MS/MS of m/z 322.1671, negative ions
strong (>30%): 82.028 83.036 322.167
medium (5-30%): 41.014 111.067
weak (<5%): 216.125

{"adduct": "[M-H]-", "neutral_mass": "323.1746", "formula": "C18H21N5O", "smiles": "CCOc1ccc(CNc2ccc(CNc3ncn[nH]3)cc2)cc1", "instrument": "Orbitrap ID-X, MSn scans merged into one pseudo-MS2", "collision_energy": "stepped or merged NCE 20/30/40/45/60"}
